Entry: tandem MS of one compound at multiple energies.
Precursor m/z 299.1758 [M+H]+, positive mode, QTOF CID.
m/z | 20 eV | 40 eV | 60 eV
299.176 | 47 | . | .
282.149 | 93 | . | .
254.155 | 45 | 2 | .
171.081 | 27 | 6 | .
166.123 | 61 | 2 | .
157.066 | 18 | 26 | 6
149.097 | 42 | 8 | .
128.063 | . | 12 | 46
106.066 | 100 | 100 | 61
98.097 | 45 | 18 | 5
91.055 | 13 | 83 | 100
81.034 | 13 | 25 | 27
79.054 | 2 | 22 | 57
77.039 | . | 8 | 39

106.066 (C7H8N+) rules the low-energy spectrum, and 91.055 (C7H7+) rules the high-energy one.
Which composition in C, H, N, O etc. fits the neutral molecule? C18H22N2O2. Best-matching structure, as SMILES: CC1CCN(C(=O)C(N)c2ccccc2)C(c2ccco2)C1.
